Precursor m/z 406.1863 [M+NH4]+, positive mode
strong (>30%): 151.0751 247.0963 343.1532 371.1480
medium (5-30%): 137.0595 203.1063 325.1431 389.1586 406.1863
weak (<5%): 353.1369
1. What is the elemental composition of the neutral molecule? C21H24O7
2. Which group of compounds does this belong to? Lignans, neolignans and related compounds / Furanoid lignans
3. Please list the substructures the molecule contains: lactone; phenol; alcohol; methoxy; benzene ring
4. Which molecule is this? Trachelogenin
5. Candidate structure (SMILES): COc1cc(CC2(O)C(=O)OCC2Cc2ccc(OC)c(OC)c2)ccc1O
6. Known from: Ipomoea cairica, Trachelospermum axillare, Trachelospermum asiaticum, Saussurea salicifolia, among others
7. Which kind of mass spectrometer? Orbitrap ID-X
8. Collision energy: 15% (normalized)
